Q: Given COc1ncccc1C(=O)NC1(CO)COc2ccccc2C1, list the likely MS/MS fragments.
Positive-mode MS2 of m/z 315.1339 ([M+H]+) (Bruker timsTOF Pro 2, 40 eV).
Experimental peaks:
abundant (over 30%) | 136.0396 [C7H6NO2+]
less abundant (5 to 30%) | 145.0650 [C10H9O+], 133.0651 [C9H9O+], 107.0495 [C7H7O+], 106.0292 [C6H4NO+], 80.0500 [C5H6N+], 78.0342 [C5H4N+]
